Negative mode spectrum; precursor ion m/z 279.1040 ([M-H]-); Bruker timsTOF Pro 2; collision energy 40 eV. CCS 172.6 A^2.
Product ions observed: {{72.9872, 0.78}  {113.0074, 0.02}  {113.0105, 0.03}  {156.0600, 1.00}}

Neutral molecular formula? C11H16N6OS. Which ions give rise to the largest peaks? 156.0600 C6H10N3S-. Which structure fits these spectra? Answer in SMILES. Cn1cc(NC(=O)Nc2nnc(CC(C)C)s2)cn1.
